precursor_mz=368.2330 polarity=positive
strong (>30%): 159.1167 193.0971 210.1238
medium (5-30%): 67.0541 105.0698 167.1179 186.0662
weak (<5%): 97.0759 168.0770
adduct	[M+H]+
candidate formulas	C22H29N3O2 (-0.7 ppm), C19H33ClF3N (+1.0 ppm), C14H33N5O4S (+1.1 ppm), C17H32F3N3S (-3.2 ppm), C15H34FN5S2 (+4.8 ppm); 14 CHNOPSFCl formulas within 5 ppm
formula	C22H29N3O2
rdbe	10
smiles	CCn1ccnc1C1OCCC1C(=O)NC1(c2cccc(C)c2)CCCC1
instrument	Orbitrap ID-X
collision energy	NCE 30%
